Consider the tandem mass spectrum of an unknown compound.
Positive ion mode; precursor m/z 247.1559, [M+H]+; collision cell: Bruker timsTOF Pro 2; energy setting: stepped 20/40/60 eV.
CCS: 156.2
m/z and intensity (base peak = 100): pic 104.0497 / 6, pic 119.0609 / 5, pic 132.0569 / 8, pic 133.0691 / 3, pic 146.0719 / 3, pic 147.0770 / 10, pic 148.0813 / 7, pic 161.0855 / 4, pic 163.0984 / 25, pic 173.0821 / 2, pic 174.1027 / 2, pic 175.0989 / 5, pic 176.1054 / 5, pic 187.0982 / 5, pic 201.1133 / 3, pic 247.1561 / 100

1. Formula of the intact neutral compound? C13H18N4O
2. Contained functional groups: aniline nitrogen; pyridine; pyrazole
3. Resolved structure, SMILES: n1ccc(NCC2CCCO2)c2c(C)nn(C)c12
